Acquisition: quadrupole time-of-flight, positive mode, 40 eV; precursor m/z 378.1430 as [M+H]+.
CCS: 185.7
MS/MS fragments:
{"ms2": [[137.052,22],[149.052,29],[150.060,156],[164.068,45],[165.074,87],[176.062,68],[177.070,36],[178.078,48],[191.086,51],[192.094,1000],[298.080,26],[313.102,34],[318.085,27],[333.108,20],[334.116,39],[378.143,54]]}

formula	C19H18F3N3O2
smiles	Fc1cc(F)c(C2CN(c3nc4ccc(F)cc4n3C)CCO2)c(OC)c1
name	2-[2-(2,4-difluoro-6-methoxyphenyl)morpholin-4-yl]-6-fluoro-1-methyl-1H-1,3-benzodiazole
